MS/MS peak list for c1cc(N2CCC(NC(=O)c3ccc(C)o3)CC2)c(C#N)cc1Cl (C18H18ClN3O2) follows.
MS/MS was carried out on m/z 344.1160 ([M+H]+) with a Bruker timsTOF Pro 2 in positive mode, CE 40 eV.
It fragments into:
# big peaks (30-100%)
109.0291, 219.0691
# mid-size peaks (5-30%)
163.0063, 165.0222, 167.0737, 184.0997, 191.0384, 202.0430
Ion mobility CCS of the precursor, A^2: 182.5
